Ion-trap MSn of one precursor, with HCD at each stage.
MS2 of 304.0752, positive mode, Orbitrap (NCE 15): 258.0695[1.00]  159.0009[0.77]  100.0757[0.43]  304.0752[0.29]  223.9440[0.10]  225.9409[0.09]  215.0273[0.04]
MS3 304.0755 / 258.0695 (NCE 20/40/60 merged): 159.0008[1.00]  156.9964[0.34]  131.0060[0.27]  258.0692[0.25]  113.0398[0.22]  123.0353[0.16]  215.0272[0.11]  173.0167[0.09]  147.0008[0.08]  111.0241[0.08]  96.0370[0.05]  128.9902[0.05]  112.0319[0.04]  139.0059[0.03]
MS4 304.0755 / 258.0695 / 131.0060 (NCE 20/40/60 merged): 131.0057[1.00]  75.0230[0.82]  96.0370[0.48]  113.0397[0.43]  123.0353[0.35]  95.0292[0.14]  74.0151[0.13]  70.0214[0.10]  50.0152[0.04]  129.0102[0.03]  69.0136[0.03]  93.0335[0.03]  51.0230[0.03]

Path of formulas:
C13H16ClFNO4+, minus CH2O2 gives C12H14ClFNO2+, minus C6H9NO2 gives C6H5ClF+
adduct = [M+H]+
formula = C13H15ClFNO4
smiles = CN(CCCC(=O)O)C(=O)COc1ccc(F)cc1Cl
